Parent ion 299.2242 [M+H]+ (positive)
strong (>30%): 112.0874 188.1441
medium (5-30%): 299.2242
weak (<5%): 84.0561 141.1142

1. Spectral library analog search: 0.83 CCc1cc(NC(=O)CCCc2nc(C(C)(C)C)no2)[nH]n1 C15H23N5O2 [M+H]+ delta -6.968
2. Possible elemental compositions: C15H27FN4O (+0.1 ppm), C17H31ClN2 (-2.2 ppm), C12H28F2N4O2 (-3.7 ppm), C18H26N4 (+3.9 ppm); 7 CHNOPSFCl formulas within 10 ppm
3. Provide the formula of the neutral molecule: C18H26N4
4. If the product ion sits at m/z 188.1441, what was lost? C5H9N3
5. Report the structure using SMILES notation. CCn1c(C)nnc1CNC1CCCC1Cc1ccccc1
6. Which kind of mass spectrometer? Bruker timsTOF Pro 2
7. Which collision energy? 20 eV
8. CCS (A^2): 172.1
